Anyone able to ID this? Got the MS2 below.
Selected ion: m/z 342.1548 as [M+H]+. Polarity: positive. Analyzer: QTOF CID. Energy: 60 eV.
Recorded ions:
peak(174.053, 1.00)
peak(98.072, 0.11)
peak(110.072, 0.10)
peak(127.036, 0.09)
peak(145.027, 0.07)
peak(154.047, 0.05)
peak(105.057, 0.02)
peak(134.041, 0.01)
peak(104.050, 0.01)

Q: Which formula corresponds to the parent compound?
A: C15H18F3N5O
Q: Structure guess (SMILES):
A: Cc1nnc(CN(C)CC(=O)Nc2cccc(C(F)(F)F)c2)n1C
